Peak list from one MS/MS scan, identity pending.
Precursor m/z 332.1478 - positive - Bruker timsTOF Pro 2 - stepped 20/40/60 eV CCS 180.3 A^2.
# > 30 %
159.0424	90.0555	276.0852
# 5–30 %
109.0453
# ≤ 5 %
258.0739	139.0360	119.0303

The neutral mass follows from [M+H]+ as 332.1478 - 1.0073 = 331.1405 Da.
Candidates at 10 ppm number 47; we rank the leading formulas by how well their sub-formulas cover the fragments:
C16H20F3NO3 +3.0 ppm, 100%
C19H19F2NO2 +6.5 ppm, 100%
C11H18FN7O4 +0.3 ppm, 99%
Although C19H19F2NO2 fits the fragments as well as C16H20F3NO3 does, the formula is C16H20F3NO3 (+3.0 ppm, RDBE 6).
Product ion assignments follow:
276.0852 C12H13F3NO3+, loss of butene (C4H8)
258.0739 C12H11F3NO2+, loss of C4H10O
159.0424 C8H6F3+, loss of C8H15NO3
109.0453 C7H6F+, loss of C9H15F2NO3
90.0555 C3H8NO2+, loss of C13H13F3O
Fragment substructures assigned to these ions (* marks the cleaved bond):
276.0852 *OC(=O)CN(C)C(=O)Cc1ccc(C(F)(F)F)cc1
258.0739 *C(=O)CN(C)C(=O)Cc1ccc(C(F)(F)F)cc1
159.0424 *Cc1ccc(C(F)(F)F)cc1
90.0555 *OC(=O)CN(*)C
In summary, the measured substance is CN(CC(=O)OC(C)(C)C)C(=O)Cc1ccc(C(F)(F)F)cc1, of composition C16H20F3NO3.
